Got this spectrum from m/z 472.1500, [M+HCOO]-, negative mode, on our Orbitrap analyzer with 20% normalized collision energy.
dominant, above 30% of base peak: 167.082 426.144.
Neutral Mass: 427.1519
Formula: C20H21F4N3O3
Precursor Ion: C21H22F4N3O5-
Fragments: 426.144 C20H20F4N3O3-, 167.082 C8H11N2O2-
Rdbe: 10
Smiles: C(=O)(NCC1(c2cc(F)cc(C(F)(F)F)c2)CC1)Nc1cc(C2CCOCC2)on1
